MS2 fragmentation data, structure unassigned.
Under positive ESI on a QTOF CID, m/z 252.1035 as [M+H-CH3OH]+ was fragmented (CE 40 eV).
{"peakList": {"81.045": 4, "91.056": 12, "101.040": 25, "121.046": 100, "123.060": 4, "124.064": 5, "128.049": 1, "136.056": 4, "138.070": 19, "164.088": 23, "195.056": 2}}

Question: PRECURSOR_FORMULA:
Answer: C13H15FNO3+
Question: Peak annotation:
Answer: 164.088 C10H11FN+, 136.056 C8H7FN+, 123.060 C8H8F+, 121.046 C8H6F+
Question: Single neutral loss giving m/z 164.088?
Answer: C3H4O3
Question: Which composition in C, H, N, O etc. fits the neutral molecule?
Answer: C14H18FNO4
Question: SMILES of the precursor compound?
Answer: COC(C)(C(=O)NC(C)CC(=O)O)c1ccccc1F
